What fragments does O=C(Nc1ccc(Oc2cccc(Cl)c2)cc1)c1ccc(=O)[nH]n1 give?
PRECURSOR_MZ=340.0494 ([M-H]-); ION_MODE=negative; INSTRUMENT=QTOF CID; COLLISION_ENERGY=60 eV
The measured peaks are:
**Tall [> 30 %]** 95.0258
**Medium [5–30 %]** 131.0373	108.0215	107.0377
**Short [≤ 5 %]** 218.0350	92.9972	67.0193
